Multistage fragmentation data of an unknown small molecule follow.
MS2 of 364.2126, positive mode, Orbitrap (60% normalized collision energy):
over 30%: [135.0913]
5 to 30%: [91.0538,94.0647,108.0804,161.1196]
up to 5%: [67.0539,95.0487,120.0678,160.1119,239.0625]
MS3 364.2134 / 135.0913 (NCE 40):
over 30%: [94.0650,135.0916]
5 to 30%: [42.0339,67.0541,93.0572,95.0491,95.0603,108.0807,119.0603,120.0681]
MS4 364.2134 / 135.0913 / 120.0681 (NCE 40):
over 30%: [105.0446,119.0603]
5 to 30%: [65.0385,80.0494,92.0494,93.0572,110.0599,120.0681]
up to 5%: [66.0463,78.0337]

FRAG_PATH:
C21H26N5O+, minus C13H15N3O gives C8H11N2+, minus CH3 gives C7H8N2+
Question: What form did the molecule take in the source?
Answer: [M+H]+
Question: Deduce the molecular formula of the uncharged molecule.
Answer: C21H25N5O
Question: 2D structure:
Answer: CCc1c(C(=O)NC2CCCc3nn(C)cc32)cnn1Cc1ccccc1
